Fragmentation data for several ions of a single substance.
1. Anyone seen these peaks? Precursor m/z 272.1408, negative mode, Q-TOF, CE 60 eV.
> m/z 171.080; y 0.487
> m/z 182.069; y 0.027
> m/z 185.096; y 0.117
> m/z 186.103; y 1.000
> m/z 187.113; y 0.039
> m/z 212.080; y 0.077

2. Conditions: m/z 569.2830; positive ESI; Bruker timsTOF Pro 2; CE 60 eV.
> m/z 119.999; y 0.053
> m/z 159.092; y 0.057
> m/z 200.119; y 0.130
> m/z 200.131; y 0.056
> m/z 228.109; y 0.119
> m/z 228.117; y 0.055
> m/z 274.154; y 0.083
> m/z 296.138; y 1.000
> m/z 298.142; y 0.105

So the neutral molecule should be 273.1481 from 272.1408 as [M-H]-; 273.1469 from 569.2830 as [2M+Na]+.
Question: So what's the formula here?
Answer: C15H19N3O2
Question: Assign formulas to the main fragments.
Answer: from the [M-H]- precursor, 186.103 C11H12N3-
Question: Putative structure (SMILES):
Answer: CCOCC(=O)Nc1cc(-c2cccc(C)c2C)n[nH]1
